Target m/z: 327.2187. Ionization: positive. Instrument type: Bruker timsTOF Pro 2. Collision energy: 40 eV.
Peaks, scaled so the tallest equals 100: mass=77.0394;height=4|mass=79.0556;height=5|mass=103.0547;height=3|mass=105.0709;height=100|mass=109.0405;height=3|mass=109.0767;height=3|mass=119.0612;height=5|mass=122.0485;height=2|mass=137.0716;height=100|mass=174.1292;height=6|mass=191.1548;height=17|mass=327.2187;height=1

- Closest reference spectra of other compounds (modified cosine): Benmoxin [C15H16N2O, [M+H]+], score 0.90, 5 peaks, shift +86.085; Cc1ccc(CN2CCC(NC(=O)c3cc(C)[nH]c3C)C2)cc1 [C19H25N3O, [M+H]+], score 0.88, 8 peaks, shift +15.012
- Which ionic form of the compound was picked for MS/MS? [M+H]+
- What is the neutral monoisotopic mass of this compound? 326.2107
- Formulas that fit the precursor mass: C16H27FN4O2 (-1.2 ppm), C11H28ClFN8 (+1.5 ppm), C19H26N4O (+2.3 ppm), C19H34S2 (+3.8 ppm), C16H30N4OS (-8.0 ppm); 20 CHNOPSFCl formulas within 10 ppm
- Which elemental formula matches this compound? C19H26N4O
- Annotated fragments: 191.1548 C12H19N2+, 137.0716 C7H9N2O+, 105.0709 C8H9+
- Tentative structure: Cc1cccc(CN2CCC(NC(=O)c3cn[nH]c3C(C)C)C2)c1
